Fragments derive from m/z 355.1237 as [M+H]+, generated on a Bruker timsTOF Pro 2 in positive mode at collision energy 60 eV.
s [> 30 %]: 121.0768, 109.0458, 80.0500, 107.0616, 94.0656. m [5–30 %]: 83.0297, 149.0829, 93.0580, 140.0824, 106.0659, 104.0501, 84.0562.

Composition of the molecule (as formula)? C15H19FN4O3S. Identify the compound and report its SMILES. COC1CN(S(=O)(=O)c2c(C)cccc2F)CC1c1cn(C)nn1.
